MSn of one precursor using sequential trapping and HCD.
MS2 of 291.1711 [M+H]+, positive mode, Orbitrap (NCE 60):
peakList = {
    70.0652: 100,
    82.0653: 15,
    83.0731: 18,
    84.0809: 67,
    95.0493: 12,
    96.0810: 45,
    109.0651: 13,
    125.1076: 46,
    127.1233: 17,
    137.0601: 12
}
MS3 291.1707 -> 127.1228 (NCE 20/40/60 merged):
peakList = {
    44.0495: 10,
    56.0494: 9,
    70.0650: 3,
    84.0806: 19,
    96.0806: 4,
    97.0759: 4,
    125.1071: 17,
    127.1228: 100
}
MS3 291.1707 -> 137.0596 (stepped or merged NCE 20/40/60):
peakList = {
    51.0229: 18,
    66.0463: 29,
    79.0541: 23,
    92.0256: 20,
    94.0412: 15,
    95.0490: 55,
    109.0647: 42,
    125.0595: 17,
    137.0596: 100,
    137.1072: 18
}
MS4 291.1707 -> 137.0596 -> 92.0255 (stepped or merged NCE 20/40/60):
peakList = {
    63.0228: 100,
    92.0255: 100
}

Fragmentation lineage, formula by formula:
C16H23N2O3+ -(C9H8O3)-> C7H15N2+
C16H23N2O3+ -(C8H14N2O)-> C8H9O2+ -(C2H5O)-> C6H4O+
formula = C16H22N2O3
smiles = COc1ccc(OCC(=O)N2CCN3CCCC3C2)cc1
